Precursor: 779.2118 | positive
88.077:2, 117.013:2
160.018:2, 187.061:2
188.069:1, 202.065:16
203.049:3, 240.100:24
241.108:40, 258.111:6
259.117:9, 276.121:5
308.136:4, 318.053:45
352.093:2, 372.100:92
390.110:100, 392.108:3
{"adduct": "[2M+H]+", "formula": "C16H18F3N3O3S", "smiles": "CC1(C)CN(S(=O)(=O)c2c[nH]cn2)CC(c2cccc(C(F)(F)F)c2)O1", "name": "4-(1H-imidazole-4-sulfonyl)-2,2-dimethyl-6-[3-(trifluoromethyl)phenyl]morpholine", "instrument": "Bruker timsTOF Pro 2", "collision_energy": "40 eV", "ccs": "244.0"}
